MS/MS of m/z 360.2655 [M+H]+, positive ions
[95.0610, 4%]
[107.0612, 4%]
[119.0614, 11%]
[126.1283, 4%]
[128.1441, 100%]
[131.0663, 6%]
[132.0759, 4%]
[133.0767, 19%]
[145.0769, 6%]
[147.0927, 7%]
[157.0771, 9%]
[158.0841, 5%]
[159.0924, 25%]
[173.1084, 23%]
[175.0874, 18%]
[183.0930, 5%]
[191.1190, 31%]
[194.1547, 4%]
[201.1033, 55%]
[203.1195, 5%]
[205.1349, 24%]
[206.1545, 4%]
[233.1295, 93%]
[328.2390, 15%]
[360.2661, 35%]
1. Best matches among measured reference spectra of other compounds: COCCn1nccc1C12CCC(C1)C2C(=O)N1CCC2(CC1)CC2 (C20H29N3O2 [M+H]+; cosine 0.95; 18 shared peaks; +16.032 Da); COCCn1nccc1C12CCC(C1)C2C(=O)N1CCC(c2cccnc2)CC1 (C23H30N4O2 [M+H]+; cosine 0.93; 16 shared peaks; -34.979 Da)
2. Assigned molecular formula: C21H33N3O2
3. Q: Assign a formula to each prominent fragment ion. 233.1295 C13H17N2O2+, 201.1033 C12H13N2O+, 128.1441 C8H18N+
4. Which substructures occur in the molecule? amide; methoxy; pyrrolidine; pyrazole
5. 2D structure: CCC1(CC)CCN(C(=O)C2C3CCC2(c2ccnn2CCOC)C3)C1
6. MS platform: Bruker timsTOF Pro 2
7. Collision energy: 40 eV
8. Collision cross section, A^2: 193.0
